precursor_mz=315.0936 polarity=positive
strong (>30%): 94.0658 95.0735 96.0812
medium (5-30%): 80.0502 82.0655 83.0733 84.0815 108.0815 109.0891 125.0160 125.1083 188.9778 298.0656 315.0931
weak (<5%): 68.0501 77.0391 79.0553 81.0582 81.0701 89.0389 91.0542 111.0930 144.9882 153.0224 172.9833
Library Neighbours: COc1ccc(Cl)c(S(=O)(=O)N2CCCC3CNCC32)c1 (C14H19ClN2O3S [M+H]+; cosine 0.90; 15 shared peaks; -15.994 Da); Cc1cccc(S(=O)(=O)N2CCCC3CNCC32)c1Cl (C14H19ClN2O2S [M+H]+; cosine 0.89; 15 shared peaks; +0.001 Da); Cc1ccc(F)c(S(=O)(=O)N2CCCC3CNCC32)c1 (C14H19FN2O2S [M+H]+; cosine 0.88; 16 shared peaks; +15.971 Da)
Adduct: [M+H]+
Candidate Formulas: C14H19ClN2O2S (+2.4 ppm), C12H10N8O3 (-4.0 ppm), C9H20Cl2N6S (+5.1 ppm), C11H19FO7S (+8.8 ppm); 65 CHNOPSFCl formulas within 10 ppm
Formula: C14H19ClN2O2S
Fragments: 125.1083 C7H13N2+, 109.0891 C7H11N+, 96.0812 C6H10N+, 95.0735 C6H9N+, 94.0658 C6H8N+, 84.0815 C5H10N+, 83.0733 C5H9N+, 82.0655 C5H8N+
Smiles: Cc1cccc(Cl)c1S(=O)(=O)N1CCCC2CNCC21
Instrument: Bruker timsTOF Pro 2
Collision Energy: 40 eV
Ccs: 164.3
